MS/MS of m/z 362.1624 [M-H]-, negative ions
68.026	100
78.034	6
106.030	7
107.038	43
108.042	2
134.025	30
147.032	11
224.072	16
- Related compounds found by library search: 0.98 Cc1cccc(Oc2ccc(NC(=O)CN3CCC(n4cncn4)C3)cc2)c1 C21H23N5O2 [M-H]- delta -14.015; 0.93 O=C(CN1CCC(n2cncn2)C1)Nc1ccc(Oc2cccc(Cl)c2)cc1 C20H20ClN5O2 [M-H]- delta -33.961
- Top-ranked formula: C20H21N5O2
- The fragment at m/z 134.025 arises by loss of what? C13H16N4
- SMILES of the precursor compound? C(C(=O)Nc1ccc(Oc2ccccc2)cc1)N1CCC(n2cncn2)C1
- Which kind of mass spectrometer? Bruker timsTOF Pro 2
- CE: 60 eV
- CCS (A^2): 197.6
